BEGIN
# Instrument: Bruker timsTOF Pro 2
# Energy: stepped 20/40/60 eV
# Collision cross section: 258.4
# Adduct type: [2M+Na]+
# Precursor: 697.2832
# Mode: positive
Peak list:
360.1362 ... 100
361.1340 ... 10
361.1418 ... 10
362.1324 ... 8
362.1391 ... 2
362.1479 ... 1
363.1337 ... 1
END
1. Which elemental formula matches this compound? C16H23N3O3S
